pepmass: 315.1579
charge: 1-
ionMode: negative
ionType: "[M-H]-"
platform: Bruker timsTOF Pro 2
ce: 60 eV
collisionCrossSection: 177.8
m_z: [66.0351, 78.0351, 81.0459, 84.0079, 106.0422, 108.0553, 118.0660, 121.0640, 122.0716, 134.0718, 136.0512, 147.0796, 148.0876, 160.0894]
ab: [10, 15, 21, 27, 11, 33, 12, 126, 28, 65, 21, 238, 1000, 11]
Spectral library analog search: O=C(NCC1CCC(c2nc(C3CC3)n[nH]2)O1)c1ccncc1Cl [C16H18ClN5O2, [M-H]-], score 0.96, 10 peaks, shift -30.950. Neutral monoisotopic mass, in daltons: 316.1648. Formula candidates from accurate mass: C15H20N6O2 (+1.3 ppm), C20H22F2O (+4.1 ppm), C17H26F2OS (-6.5 ppm), C17H29ClOS (+7.6 ppm); 31 CHNOPSFCl formulas within 10 ppm. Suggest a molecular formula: C15H20N6O2. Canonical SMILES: Cn1nccc1C(=O)NCC1CCC(c2nc(C3CC3)n[nH]2)O1.
